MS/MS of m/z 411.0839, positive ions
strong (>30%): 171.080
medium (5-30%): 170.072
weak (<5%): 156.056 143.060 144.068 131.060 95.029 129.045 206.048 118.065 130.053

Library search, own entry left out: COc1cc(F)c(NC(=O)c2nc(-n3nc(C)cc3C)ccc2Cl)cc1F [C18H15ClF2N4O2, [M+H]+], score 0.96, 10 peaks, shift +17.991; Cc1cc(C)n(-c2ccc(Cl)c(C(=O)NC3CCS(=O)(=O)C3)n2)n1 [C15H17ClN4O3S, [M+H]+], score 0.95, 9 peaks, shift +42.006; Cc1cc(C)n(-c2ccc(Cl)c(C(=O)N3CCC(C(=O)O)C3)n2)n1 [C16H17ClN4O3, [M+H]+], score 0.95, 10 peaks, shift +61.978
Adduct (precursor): [M+H]+
Possible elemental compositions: C18H14ClF3N4O2 (+2.2 ppm), C24H9F3N4 (-3.2 ppm), C13H19N2O11P (+9.7 ppm); 251 CHNOPSFCl formulas within 10 ppm
Empirical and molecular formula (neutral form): C18H14ClF3N4O2
What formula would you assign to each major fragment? 170.072 C10H8N3+
In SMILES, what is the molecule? Cc1cc(C)n(-c2ccc(Cl)c(C(=O)Nc3ccc(OC(F)(F)F)cc3)n2)n1
What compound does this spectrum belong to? 3-chloro-6-(3,5-dimethyl-1H-pyrazol-1-yl)-N-[4-(trifluoromethoxy)phenyl]pyridine-2-carboxamide
Which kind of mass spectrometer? Bruker timsTOF Pro 2
CE: 60 eV
Collision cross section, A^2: 194.2
